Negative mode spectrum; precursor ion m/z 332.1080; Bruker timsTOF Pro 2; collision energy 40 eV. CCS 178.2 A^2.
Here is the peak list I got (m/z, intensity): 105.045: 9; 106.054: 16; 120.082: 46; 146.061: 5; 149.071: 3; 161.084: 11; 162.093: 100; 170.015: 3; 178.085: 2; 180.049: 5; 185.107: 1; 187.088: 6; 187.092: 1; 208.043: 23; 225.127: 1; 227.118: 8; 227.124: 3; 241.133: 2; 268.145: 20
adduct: [M-H]-
formula: C16H19N3O3S
name: N-{3,5-dimethyl-4-[(5-methylpyridin-2-yl)sulfamoyl]phenyl}acetamide
smiles: c1nc(NS(=O)(=O)c2c(C)cc(NC(C)=O)cc2C)ccc1C
